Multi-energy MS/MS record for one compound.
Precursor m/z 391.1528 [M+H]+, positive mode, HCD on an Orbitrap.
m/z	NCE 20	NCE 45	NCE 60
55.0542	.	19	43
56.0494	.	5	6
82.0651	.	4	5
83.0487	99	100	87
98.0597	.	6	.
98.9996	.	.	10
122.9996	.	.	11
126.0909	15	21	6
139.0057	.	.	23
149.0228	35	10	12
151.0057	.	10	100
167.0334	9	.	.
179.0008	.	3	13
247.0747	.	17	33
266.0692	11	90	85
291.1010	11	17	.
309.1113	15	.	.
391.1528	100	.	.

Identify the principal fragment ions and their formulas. 309.1113 C14H18ClN4O2+; 291.1010 C14H16ClN4O+; 247.0747 C12H12ClN4+; 126.0909 C7H12NO+; 83.0487 C5H7O+; 55.0542 C4H7+
Molecular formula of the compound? C19H23ClN4O3
Enter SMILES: CCCc1nc(C(=O)N2CCOCC23CCOC3)nn1-c1ccccc1Cl
